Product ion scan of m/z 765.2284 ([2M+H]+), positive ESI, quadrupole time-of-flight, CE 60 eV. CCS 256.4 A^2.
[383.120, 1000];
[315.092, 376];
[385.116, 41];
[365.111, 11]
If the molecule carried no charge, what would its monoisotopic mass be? 382.1100. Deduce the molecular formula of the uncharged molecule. C19H18N4O3S.
